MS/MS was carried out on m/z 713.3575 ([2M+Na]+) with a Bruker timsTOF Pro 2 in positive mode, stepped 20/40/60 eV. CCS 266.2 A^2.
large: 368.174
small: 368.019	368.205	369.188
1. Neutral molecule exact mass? 345.1853
2. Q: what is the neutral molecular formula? C19H24FN3O2
